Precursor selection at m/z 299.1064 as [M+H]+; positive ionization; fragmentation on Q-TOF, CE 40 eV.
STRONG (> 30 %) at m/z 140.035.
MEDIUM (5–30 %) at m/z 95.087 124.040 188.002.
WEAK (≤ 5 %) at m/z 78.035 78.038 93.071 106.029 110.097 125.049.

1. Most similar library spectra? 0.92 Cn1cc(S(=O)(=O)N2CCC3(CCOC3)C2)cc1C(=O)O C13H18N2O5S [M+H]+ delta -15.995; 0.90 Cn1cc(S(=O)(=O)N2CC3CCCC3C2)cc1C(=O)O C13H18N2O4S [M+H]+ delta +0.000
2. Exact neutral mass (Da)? 298.0987
3. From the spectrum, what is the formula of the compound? C13H18N2O4S
4. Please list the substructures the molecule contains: carboxylic acid, sulfonamide
5. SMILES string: Cn1cc(S(=O)(=O)NCC2CC=CCC2)cc1C(=O)O
6. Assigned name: 4-{[(cyclohex-3-en-1-yl)methyl]sulfamoyl}-1-methyl-1H-pyrrole-2-carboxylic acid
